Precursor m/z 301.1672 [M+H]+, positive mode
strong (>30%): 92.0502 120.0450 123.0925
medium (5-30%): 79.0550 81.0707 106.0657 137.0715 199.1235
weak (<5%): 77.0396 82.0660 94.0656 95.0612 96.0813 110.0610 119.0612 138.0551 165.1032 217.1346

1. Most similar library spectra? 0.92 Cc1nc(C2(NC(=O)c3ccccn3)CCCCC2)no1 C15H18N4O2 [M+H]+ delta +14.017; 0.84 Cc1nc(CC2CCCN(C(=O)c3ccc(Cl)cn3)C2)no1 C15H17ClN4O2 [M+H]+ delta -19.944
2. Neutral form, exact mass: 300.1586
3. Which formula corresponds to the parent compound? C16H20N4O2
4. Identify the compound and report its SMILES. Cc1cccc(C(=O)NC2(c3noc(C)n3)CCCCC2)n1
5. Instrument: Bruker timsTOF Pro 2
6. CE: 40 eV
